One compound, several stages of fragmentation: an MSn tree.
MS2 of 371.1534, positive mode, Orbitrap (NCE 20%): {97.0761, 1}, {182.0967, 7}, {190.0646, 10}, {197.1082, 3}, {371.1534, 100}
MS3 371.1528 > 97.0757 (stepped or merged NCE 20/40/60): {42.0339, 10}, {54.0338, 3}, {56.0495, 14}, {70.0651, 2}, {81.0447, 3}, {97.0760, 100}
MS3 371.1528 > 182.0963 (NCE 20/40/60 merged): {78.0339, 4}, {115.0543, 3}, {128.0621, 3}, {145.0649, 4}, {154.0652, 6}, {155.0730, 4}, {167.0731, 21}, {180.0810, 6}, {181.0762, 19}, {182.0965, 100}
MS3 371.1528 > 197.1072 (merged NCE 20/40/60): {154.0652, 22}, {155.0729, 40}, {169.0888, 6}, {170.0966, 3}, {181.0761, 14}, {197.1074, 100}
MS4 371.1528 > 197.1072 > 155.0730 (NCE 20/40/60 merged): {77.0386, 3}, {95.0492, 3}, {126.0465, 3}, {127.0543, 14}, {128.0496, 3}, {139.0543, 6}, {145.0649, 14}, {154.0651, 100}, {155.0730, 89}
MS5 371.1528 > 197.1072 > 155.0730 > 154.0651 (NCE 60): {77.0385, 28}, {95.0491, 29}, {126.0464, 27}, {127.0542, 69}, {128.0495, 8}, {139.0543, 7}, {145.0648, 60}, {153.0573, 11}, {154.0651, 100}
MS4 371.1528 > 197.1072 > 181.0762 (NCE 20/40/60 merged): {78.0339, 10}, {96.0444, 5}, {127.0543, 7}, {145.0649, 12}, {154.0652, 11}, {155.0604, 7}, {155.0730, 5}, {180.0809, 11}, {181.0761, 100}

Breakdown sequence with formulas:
C19H23N4O2S+ -(C14H14N2O2S)-> C5H9N2+
C19H23N4O2S+ -(C6H11N3O2S)-> C13H12N+
C19H23N4O2S+ -(C6H10N2O2S)-> C13H13N2+ -(C2H4N)-> C11H9N+ -(H)-> C11H8N+
C19H23N4O2S+ -(C6H10N2O2S)-> C13H13N2+ -(CH4)-> C12H9N2+
{"adduct": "[M+H]+", "formula": "C19H22N4O2S", "smiles": "Cc1cnn(C)c1S(=O)(=O)N(C)C(C)c1cccc(-c2ccncc2)c1"}
